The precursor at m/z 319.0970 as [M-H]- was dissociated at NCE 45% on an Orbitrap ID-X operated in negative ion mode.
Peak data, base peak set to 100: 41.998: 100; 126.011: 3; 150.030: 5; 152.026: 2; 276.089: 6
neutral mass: 320.1040
formula: C15H17ClN4O2
diagnostic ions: 41.998 = cyanate
rdbe: 9
smiles: O=c1cc(CN2CCN(c3ccc(Cl)cc3)CC2)[nH]c(=O)[nH]1
